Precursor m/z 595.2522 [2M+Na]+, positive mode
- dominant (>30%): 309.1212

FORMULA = C16H18N2O3
FRAGMENTS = 309.1212 C16H18N2NaO3+
INSTRUMENT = Bruker timsTOF Pro 2
COLLISION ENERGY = stepped 20/40/60 eV
CCS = 241.5
